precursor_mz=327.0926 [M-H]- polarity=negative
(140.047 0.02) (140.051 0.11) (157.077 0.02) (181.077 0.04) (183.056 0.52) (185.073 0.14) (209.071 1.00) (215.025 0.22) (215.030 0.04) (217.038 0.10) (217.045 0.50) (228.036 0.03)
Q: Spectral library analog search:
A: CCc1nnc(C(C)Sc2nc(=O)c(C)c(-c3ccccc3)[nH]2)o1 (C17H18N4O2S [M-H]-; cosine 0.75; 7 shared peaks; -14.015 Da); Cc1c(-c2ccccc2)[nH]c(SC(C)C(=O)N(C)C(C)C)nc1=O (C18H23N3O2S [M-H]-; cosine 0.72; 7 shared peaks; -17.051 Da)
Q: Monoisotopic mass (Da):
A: 328.0994
Q: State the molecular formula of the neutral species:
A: C16H16N4O2S
Q: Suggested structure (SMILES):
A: Cc1nnc(C(C)Sc2nc(=O)c(C)c(-c3ccccc3)[nH]2)o1
Q: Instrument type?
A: Bruker timsTOF Pro 2
Q: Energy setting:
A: 60 eV
Q: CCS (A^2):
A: 185.0
